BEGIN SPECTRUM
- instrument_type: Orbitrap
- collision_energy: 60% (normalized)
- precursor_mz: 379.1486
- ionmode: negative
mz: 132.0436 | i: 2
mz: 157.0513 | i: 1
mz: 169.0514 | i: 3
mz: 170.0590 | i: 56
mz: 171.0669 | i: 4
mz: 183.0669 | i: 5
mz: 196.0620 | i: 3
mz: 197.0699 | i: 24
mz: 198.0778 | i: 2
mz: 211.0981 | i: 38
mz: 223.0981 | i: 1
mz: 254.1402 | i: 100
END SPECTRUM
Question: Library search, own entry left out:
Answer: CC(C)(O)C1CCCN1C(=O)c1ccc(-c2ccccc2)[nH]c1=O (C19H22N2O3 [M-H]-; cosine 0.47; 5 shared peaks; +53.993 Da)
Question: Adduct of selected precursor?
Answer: [M-H]-
Question: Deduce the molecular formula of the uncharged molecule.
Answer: C17H19F3N6O
Question: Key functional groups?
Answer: urea; pyrrolidine; imidazole; trifluoromethyl
Question: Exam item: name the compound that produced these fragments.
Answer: Upadacitinib
Question: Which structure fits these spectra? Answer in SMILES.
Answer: CCC1CN(C(=O)NCC(F)(F)F)CC1c1cnc2cnc3[nH]ccc3n12
